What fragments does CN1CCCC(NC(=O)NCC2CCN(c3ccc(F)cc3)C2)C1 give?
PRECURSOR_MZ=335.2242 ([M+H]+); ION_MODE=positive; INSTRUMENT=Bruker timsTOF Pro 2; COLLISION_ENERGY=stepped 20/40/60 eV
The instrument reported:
above 30% of base peak at m/z 98.0971 [C6H12N+] / 141.1033 [C7H13N2O+] / 335.2246 [C18H28FN4O+].
5-30% at m/z 70.0654 [C4H8N+] / 115.1239 [C6H15N2+] / 176.0878 [C11H11FN+] / 195.1301 [C11H16FN2+] / 221.1091 [C12H14FN2O+].
